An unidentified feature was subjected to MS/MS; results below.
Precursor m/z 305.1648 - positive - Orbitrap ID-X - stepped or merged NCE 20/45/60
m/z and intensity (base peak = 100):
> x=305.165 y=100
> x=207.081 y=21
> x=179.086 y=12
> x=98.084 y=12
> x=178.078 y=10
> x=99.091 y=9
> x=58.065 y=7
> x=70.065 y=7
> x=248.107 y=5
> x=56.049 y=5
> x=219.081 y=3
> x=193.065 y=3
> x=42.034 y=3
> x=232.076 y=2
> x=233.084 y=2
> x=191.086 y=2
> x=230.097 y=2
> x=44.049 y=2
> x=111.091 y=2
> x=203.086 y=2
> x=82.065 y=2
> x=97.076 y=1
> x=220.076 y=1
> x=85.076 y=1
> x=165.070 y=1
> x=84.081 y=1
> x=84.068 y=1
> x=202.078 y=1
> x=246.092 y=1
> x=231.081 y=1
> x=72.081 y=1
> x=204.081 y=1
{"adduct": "[M+H]+", "formula": "C20H20N2O", "smiles": "CN1CCN(c2cc3ccccc3c(=O)c3ccccc23)CC1"}
